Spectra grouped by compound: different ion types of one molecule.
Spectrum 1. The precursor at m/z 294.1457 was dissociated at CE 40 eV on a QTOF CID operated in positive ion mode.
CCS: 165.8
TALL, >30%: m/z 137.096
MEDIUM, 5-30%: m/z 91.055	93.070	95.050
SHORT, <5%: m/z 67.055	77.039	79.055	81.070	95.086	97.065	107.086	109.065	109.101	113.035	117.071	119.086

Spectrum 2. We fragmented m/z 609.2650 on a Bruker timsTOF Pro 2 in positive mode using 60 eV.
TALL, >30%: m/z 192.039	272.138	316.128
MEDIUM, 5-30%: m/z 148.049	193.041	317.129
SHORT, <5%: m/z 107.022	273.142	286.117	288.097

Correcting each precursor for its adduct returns 293.1384 from 294.1457 as [M+H]+, 293.1379 from 609.2650 as [2M+Na]+.
Assigned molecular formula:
C14H19N3O4
Exercise: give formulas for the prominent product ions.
from the [M+H]+ precursor, 137.096 C9H13O+; 113.035 C4H5N2O2+; 95.050 C6H7O+; 93.070 C7H9+; 91.055 C7H7+
Can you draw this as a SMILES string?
C1COC2(C1)CN(C(=O)Cn1nc(C)oc1=O)C2C1CC1
